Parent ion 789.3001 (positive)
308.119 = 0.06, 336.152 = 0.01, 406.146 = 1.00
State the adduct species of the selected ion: [2M+Na]+. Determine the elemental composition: C20H19F2N5O. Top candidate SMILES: Cc1cc(F)ccc1-n1cc(C(=O)N2CCCN(C)c3ccc(F)cc32)nn1. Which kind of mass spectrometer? Bruker timsTOF Pro 2. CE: 60 eV. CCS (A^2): 282.1.
